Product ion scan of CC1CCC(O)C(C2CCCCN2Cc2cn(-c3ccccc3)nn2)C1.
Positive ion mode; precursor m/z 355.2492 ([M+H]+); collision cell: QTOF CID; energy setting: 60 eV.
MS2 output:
77.0397 | 515
79.0552 | 43
81.0709 | 53
84.0818 | 111
91.0551 | 28
93.0712 | 36
95.0867 | 71
96.0815 | 30
98.0976 | 608
102.0466 | 57
103.0553 | 604
105.0712 | 27
107.0866 | 30
128.0508 | 127
130.0664 | 999
159.0928 | 34
180.1759 | 131
